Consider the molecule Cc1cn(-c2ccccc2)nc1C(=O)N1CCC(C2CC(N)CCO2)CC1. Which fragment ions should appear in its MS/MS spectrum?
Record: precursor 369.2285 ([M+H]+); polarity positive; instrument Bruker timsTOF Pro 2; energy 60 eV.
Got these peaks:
77.039: 5; 103.055: 3; 104.050: 6; 116.050: 3; 117.058: 6; 128.050: 11; 130.066: 12; 140.050: 2; 142.053: 19; 155.061: 4; 156.069: 2; 157.076: 2; 185.072: 100
CCS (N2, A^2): 189.6
